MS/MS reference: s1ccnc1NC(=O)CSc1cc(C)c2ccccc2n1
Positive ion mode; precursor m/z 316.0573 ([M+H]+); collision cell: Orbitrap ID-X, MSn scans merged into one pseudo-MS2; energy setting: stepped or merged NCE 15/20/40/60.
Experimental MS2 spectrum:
[216.048, 999] C12H10NOS+;[188.053, 764] C11H10NS+;[142.065, 466] C10H8N+;[115.054, 370];[160.076, 290];[116.049, 113];[140.049, 103] C10H6N+;[89.038, 48]
